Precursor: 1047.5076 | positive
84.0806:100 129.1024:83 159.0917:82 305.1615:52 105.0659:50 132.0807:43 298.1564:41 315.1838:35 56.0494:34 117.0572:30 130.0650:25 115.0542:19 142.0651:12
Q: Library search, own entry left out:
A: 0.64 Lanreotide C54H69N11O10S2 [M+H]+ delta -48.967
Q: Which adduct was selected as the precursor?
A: [M+H]+
Q: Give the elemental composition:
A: C58H66N10O9
Q: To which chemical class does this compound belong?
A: Amino acids, peptides, and analogues
Q: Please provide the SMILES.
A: NCCCCC1NC(=O)C(Cc2c[nH]c3ccccc23)NC(=O)C(c2ccccc2)NC(=O)C2CC(OC(=O)NCCN)CN2C(=O)C(Cc2ccccc2)NC(=O)C(Cc2ccc(OCc3ccccc3)cc2)NC1=O
Q: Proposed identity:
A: Pasireotide
Q: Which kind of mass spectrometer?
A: Orbitrap ID-X, MSn scans merged into one pseudo-MS2
Q: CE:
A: merged NCE 20/30/40/60
